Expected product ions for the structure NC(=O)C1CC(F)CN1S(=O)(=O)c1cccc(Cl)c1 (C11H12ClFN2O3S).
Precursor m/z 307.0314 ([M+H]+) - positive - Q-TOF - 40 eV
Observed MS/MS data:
75.0235 3
88.0563 3 C4H7FN+
111.0001 100 C6H4Cl+
139.0063 7
174.9619 13 C6H4ClO2S+
Collision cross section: 162.1
